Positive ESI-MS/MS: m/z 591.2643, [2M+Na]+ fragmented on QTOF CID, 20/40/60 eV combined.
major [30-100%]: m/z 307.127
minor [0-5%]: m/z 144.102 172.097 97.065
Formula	C13H20N2O5
Precursor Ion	C26H40N4NaO10+
Fragments	307.127 C13H20N2NaO5+; 144.102 C7H14NO2+
Smiles	c1(COC)cc(C(=O)N2CC(OC)CC2COC)no1
